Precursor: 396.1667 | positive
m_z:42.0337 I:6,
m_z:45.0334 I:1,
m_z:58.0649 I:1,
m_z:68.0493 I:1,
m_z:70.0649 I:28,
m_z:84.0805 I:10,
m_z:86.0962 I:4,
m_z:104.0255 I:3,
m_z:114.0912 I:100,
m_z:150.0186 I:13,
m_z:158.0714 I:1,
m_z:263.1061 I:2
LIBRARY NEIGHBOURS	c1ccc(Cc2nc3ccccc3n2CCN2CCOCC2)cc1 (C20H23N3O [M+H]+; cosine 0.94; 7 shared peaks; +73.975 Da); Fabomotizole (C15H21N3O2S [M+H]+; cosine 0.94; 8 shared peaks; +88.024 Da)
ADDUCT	[M+H]+
FORMULA	C20H21N5O4
FRAGMENTS	150.0186 C7H4NO3+, 114.0912 C6H12NO+, 86.0962 C5H12N+, 84.0805 C5H10N+, 70.0649 C4H8N+, 42.0337 C2H4N+
CLASS	Benzimidazoles
SMILES	c1ccc2nc(NC(=O)c3cccc([N+](=O)[O-])c3)n(CCN3CCOCC3)c2c1
NAME	IRAK-1-4 Inhibitor I
INSTRUMENT	Orbitrap ID-X
COLLISION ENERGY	NCE 60
